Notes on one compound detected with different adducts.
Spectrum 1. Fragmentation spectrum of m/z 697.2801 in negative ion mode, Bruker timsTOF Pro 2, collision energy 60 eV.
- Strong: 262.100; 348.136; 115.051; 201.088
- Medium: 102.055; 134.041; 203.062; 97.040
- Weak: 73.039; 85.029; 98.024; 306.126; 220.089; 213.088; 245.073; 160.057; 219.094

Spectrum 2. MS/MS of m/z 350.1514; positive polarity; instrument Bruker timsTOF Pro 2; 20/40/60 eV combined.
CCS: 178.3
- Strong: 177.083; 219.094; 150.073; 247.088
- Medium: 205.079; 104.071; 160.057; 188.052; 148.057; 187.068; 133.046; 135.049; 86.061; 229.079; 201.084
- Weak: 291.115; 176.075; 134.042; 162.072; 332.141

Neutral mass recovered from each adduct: 349.1437 from 697.2801 as [2M-H]-; 349.1441 from 350.1514 as [M+H]+.
Question: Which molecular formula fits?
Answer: C17H20FN3O4
Question: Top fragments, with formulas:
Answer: from the [M+H]+ precursor, 247.088 C13H12FN2O2+, 219.094 C12H12FN2O+, 205.079 C11H10FN2O+, 177.083 C10H10FN2+, 150.073 C9H9FN+
Question: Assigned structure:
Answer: CC(=O)NC(Cc1c[nH]c2cc(F)ccc12)C(=O)NCC(C)C(=O)O
Question: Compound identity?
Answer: 3-[2-acetamido-3-(6-fluoro-1H-indol-3-yl)propanamido]-2-methylpropanoic acid
